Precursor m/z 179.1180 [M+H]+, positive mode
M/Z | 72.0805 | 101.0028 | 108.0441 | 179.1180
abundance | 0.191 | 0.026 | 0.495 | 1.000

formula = C10H14N2O
rdbe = 5
class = Pyridinecarboxylic acids and derivatives
smiles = O=C(c1cccnc1)N(CC)CC
name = Nikethamide
instrument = Orbitrap ID-X
collision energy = NCE 20
